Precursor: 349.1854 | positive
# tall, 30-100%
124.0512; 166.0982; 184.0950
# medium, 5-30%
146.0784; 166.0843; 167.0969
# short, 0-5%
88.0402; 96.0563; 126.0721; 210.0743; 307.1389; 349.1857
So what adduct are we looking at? [M+H]+
What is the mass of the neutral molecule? 348.1773
What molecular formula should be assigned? C15H23F3N4O2
Which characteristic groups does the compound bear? alcohol, urea, pyrazole, trifluoromethyl
Proposed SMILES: Cc1cc(NC(=O)N2CCCC(O)(C(F)(F)F)CC2)nn1C(C)C
Instrument: Bruker timsTOF Pro 2
CE: 40 eV
Collision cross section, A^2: 181.0
